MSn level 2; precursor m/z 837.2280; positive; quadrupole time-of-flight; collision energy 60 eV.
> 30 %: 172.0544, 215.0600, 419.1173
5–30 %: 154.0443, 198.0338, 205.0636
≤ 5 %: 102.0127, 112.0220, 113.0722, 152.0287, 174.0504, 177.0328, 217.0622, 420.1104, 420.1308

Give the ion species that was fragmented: [2M+H]+. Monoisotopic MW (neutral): 418.1087. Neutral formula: C17H18F4N4O2S. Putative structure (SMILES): CC(C)(NC(=O)Nc1nnc(C2CCCO2)s1)c1ccc(F)c(C(F)(F)F)c1. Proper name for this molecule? 1-{2-[4-fluoro-3-(trifluoromethyl)phenyl]propan-2-yl}-3-[5-(oxolan-2-yl)-1,3,4-thiadiazol-2-yl]urea.
